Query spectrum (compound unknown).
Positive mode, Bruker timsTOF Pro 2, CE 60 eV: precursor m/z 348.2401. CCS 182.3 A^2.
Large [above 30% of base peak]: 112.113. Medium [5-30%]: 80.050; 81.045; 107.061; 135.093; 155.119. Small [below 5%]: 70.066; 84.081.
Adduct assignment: [M+H]+. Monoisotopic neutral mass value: 347.2321. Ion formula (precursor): C18H30N5O2+. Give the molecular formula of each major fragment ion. 155.119 C8H15N2O+, 112.113 C7H14N+, 81.045 C4H5N2+. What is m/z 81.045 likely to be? C4H5N2+. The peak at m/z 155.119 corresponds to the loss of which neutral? C10H15N3O. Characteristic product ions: 84.081 = tetrahydropyridinium (piperidine type). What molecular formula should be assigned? C18H29N5O2. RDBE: 7. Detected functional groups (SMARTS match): amide; urea; piperidine; pyrazole. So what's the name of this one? N-[2-(1-acetylpiperidin-4-yl)ethyl]-2-(1H-pyrazol-4-yl)piperidine-1-carboxamide. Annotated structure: CC(=O)N1CCC(CCNC(=O)N2CCCCC2c2cn[nH]c2)CC1.
